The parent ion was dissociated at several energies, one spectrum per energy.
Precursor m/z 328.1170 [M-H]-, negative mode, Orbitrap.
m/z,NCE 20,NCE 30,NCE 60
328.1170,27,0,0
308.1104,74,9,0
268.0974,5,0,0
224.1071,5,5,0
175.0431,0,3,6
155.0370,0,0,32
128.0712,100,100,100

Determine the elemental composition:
C16H18F3NO3
Top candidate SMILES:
O=C(O)C1CCCN(C(=O)CC(c2ccccc2)C(F)(F)F)C1
